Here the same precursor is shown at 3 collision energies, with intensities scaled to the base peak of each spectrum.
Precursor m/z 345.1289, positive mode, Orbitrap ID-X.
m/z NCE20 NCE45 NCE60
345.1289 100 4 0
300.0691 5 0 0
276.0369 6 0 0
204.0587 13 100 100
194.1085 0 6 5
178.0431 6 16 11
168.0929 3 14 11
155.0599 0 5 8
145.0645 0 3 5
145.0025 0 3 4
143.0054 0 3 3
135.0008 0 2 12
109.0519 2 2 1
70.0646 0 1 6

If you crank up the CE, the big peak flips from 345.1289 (C16H18FN6S+) to 204.0587 (C10H10N3S+).
Question: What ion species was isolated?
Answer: [M+H]+
Question: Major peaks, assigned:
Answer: 204.0587 C10H10N3S+; 178.0431 C8H8N3S+; 168.0929 C8H11FN3+; 135.0008 C6H3N2S+
Question: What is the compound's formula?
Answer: C16H17FN6S
Question: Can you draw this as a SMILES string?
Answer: Cc1nc(C)c(F)c(N2CCN(c3ncnc4sccc34)CC2)n1
